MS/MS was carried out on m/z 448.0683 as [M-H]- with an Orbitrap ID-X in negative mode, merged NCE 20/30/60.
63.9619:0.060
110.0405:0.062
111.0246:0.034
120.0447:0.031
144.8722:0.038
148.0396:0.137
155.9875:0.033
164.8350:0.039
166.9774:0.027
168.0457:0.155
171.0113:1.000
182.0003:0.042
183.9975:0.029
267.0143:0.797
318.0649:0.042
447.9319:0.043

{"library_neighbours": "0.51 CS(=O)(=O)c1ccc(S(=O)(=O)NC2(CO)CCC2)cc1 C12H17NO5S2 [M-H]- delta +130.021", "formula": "C21H20FNO5S2", "smiles": "COc1ccc(S(=O)(=O)C(CNC(=O)COc2ccccc2F)c2cccs2)cc1"}
